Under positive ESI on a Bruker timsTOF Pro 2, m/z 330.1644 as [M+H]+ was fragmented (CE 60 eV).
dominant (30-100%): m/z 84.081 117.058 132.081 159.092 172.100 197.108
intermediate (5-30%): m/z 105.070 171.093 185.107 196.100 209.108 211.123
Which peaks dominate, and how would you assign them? 197.108 C13H13N2+; 159.092 C10H11N2+; 117.058 C8H7N+. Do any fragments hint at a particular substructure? 84.081 = tetrahydropyridinium (piperidine type). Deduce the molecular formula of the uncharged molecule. C18H23N3OS. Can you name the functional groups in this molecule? amide; thioether; benzene ring; piperidine; imidazole. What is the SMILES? C1CCN(C(=O)CSC)C(c2nc(-c3ccc(C)cc3)c[nH]2)C1.
